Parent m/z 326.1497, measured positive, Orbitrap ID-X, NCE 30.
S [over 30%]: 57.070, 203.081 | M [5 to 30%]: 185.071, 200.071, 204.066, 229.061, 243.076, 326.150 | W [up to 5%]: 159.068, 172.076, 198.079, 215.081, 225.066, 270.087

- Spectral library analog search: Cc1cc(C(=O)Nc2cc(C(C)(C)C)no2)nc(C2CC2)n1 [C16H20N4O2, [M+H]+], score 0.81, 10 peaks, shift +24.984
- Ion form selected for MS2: [M+H]+
- Candidate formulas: C10H20F5N3O3 (-0.2 ppm), C18H19N3O3 (-0.7 ppm), C9H21FN7O3P (-1.0 ppm), C13H28ClN3S2 (+3.4 ppm), C11H16FN9O2 (+4.1 ppm); 19 CHNOPSFCl formulas within 5 ppm
- Formula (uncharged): C18H19N3O3
- Exercise: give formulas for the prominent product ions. 203.081 C11H11N2O2+, 185.071 C11H9N2O+, 159.068 C10H9NO+, 57.070 C4H9+
- Any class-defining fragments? 57.070 = butyl cation
- Proposed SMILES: COc1ccc2nccc(C(=O)Nc3cc(C(C)(C)C)no3)c2c1
- Which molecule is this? N-(3-tert-butyl-1,2-oxazol-5-yl)-6-methoxyquinoline-4-carboxamide
